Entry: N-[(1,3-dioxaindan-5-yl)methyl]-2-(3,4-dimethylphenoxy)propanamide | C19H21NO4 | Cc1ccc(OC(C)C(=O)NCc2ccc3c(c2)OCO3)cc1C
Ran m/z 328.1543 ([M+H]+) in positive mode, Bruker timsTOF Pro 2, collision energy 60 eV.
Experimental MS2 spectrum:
intense, >30%: 77.039 [C6H5+]	135.044 [C8H7O2+]. moderate, 5-30%: 79.054 [C6H7+]	105.034 [C7H5O+]. faint, <5%: 105.070 [C8H9+].
